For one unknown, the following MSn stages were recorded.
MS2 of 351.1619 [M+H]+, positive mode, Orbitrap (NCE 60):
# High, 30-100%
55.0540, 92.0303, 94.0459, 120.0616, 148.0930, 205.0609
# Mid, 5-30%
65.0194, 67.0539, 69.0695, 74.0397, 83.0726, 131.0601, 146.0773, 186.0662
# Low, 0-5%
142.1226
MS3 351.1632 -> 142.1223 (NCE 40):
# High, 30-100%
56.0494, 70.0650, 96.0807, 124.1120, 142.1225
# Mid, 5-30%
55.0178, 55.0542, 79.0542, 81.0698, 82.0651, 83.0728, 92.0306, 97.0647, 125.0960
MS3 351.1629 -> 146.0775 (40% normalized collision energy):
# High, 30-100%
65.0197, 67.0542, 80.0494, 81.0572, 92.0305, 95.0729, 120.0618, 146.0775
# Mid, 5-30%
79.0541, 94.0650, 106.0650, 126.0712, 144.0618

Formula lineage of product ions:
C17H21F2N4O2+ -(C10H11N3O2)-> C7H10F2N+
1. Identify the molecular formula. C17H20F2N4O2
2. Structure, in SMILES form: Cc1cc(-c2nc(C(=O)NC3CCN(CC(F)F)CC3)co2)ccn1
